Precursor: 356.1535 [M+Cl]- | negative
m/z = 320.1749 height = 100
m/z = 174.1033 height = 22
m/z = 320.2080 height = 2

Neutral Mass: 321.1841
Formula: C20H23N3O
Precursor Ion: C20H23ClN3O-
Smiles: c1cccc2c1nc(NCc1cccc(CC=C)c1O)n2CCC
Instrument: Orbitrap ID-X
Collision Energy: 15% (normalized)
